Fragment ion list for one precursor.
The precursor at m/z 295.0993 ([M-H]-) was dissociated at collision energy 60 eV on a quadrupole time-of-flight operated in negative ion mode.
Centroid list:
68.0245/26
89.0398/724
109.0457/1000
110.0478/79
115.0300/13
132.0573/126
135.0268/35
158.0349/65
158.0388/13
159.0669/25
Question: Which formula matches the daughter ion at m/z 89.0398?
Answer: C7H5-
Question: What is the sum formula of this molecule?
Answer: C16H13FN4O
Question: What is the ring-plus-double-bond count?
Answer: 12
Question: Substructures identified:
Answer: amide; benzene ring; aryl fluoride
Question: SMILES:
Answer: c1nncn1-c1cccc(NC(=O)Cc2cccc(F)c2)c1
